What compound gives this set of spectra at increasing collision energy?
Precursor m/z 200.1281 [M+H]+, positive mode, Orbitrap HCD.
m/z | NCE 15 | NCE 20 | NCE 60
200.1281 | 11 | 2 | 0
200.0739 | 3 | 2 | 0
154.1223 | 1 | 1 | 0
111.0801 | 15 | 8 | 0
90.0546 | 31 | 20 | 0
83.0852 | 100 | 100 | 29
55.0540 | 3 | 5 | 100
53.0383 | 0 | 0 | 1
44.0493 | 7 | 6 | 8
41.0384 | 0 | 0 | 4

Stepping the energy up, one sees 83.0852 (C6H11+) lose its lead to 55.0540 (C4H7+).
FRAGMENTS: 111.0801 C7H11O+, 90.0546 C3H8NO2+, 83.0852 C6H11+, 55.0540 C4H7+
FORMULA: C10H17NO3
SMILES: CC(NC(=O)C1CCCCC1)C(=O)O
